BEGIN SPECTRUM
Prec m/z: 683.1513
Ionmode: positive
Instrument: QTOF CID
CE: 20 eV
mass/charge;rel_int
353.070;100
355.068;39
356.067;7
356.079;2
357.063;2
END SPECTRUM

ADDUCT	[2M+Na]+
FORMULA	C14H19ClN2O3S
